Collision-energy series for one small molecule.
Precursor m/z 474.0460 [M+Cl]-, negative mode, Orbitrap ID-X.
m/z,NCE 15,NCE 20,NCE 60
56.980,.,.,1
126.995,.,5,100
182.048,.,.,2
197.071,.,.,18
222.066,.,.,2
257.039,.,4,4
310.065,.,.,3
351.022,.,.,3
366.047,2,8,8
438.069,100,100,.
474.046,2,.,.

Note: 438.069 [C22H17ClN3O3S-] is the top peak at low CE, replaced by 126.995 [C6H4ClO-] once the energy is high.
Formula	C22H18ClN3O3S
Smiles	CC(Oc1cccc(Cl)c1)C(=O)Nc1ccc2c(c1)Sc1ncccc1C(=O)N2C
